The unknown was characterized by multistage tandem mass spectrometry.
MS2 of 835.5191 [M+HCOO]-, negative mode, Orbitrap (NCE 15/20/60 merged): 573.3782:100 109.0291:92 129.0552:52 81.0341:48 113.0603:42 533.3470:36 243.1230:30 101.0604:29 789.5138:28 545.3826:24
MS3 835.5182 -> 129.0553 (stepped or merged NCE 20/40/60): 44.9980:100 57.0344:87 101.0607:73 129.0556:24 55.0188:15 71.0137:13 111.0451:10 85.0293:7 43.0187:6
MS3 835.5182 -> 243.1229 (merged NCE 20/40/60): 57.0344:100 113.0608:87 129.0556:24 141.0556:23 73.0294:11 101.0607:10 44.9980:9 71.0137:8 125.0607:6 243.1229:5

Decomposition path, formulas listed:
C46H75O13- -(C40H66O10)-> C6H9O3-
Q: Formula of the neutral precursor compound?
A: C45H74O11
Q: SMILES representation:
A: CCC1C=CC=CCC(C)C(O)C(C)(O)C(=O)C(C)C(O)C(C)C(=O)C(C)C(O)C(C)C=CC(=O)OC2C(C)C(CC1)OC1(CCC(C)C(CC(C)O)O1)C2C
Q: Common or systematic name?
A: Oligomycin A
Q: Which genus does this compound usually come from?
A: Streptomyces
